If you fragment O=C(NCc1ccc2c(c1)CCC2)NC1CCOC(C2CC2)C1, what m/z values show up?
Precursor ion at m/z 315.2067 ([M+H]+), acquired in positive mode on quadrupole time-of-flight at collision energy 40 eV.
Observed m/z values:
'74.0604': 369 <C3H8NO+>
'77.0390': 195 <C6H5+>
'79.0547': 999 <C6H7+>
'81.0699': 209 <C6H9+>
'91.0551': 596 <C7H7+>
'105.0707': 142 <C8H9+>
'107.0859': 201 <C8H11+>
'131.0868': 496 <C10H11+>
Ion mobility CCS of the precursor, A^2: 180.1
